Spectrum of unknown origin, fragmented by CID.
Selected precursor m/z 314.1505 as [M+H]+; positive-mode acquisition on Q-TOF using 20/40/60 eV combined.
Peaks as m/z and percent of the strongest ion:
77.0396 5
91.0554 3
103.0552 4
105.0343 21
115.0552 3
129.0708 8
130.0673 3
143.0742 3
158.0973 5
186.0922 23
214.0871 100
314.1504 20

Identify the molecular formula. C17H19N3O3
Deduced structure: O=C1CN(C(=O)CCCc2ncc(-c3ccccc3)o2)CCN1
Q: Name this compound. 4-[4-(5-phenyl-1,3-oxazol-2-yl)butanoyl]piperazin-2-one
